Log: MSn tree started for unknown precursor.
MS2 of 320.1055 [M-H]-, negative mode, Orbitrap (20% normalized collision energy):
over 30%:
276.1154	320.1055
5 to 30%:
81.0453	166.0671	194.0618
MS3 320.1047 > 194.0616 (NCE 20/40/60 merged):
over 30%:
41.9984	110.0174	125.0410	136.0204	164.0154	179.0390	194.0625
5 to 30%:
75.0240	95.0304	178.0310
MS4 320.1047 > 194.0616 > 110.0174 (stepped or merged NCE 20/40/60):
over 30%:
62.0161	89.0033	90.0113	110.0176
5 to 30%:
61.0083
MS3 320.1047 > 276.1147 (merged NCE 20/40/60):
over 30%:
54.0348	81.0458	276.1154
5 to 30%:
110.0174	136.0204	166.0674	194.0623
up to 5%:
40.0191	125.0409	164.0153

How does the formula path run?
C15H15FN3O4- -(CO2)-> C14H15FN3O2-
Question: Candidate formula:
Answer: C15H16FN3O4
Question: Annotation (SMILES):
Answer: n1cc(C(=O)O)c(C(=O)NC(C)c2ccc(OC)c(F)c2)n1C
